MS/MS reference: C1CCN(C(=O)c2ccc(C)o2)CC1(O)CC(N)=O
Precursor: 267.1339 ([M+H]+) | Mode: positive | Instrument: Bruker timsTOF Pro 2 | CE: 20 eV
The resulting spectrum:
• m/z=96.0807, I=6
• m/z=109.0286, I=66
• m/z=124.0761, I=14
• m/z=141.1028, I=10
• m/z=167.0823, I=35
• m/z=185.0924, I=18
• m/z=204.1029, I=44
• m/z=231.1129, I=6
• m/z=232.0973, I=100
• m/z=249.1237, I=69
• m/z=267.1342, I=29
CCS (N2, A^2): 156.4
